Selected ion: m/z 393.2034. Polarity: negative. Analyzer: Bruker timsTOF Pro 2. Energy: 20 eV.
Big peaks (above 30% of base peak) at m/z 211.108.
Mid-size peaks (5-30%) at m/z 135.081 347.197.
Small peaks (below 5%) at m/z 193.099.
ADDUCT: [M+HCOO]-
FORMULA: C19H28N2O4
FRAGMENTS: 347.197 C19H27N2O4-, 211.108 C10H15N2O3-, 193.099 C10H13N2O2-, 135.081 C9H11O-
SMILES: Cc1cc(C)c(C)c(OCCC(=O)NCC2(C(N)=O)CCOCC2)c1
